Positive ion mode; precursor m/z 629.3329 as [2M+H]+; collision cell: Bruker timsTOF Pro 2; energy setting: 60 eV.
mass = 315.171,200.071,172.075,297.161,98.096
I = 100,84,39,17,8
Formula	C18H22N2O3
Rdbe	9
Smiles	Cc1c(C(=O)N2CCCC(C)(O)C2)c2ccccc2n(C)c1=O
